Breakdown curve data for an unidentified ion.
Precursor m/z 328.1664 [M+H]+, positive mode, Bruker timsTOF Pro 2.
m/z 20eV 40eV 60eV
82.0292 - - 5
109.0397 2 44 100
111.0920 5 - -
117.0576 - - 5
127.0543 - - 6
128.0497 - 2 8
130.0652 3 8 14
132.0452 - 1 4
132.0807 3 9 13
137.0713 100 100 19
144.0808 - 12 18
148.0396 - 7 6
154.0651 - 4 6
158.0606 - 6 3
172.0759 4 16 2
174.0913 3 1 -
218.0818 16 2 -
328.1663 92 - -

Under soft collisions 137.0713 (C7H9N2O+) leads; under hard collisions 109.0397 (C5H5N2O+) leads.
- Give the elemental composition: C18H21N3O3
- Identify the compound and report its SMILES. C(=O)(O)CC1CCN(C(=O)c2cnn(CC)c2C)c2ccccc21
- Structure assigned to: 2-[1-(1-ethyl-5-methyl-1H-pyrazole-4-carbonyl)-1,2,3,4-tetrahydroquinolin-4-yl]acetic acid
